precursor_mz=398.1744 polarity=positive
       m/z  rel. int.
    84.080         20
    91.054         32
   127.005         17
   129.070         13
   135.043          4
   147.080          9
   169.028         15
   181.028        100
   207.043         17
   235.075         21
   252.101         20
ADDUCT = [M+H]+
NEUTRAL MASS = 397.1669
FORMULA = C21H24ClN5O
FRAGMENTS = 235.075 C11H12ClN4+, 181.028 C7H6ClN4+, 91.054 C7H7+
RDBE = 12
SMILES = O=C(CCCc1ccccc1)NC1CCN(c2nnc3ccc(Cl)cn23)CC1
NAME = N-(1-{6-CHLORO-[1,2,4]TRIAZOLO[4,3-A]PYRIDIN-3-YL}PIPERIDIN-4-YL)-4-PHENYLBUTANAMIDE
INSTRUMENT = Orbitrap ID-X
COLLISION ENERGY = NCE 60
